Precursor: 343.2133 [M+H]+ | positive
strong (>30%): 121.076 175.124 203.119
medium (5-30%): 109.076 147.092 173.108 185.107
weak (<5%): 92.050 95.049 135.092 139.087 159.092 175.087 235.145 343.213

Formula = C19H26N4O2
Fragments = 203.119 C12H15N2O+; 175.124 C11H15N2+; 121.076 C7H9N2+
Smiles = C1CC(C(=O)N2CCN(C3CC3)C(=O)C2)CCN1c1ccc(C)cn1
Instrument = Bruker timsTOF Pro 2
Collision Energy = 40 eV
Ccs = 186.0
